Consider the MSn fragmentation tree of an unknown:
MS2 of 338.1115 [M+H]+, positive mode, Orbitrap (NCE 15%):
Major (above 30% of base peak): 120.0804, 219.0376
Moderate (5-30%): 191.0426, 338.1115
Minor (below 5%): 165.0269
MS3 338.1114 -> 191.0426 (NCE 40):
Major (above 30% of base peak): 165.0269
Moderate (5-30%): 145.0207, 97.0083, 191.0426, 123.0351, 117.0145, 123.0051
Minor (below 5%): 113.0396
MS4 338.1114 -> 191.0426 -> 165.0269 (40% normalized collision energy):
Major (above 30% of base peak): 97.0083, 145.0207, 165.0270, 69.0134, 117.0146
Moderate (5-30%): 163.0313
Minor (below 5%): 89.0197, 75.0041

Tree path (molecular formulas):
C16H15F3N3O2+ -(C9H9NO)-> C7H6F3N2O+ -(C2H2)-> C5H4F3N2O+
Formula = C16H14F3N3O2
Smiles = CC(C(=O)N1Cc2ccccc2C1)n1nc(C(F)(F)F)ccc1=O
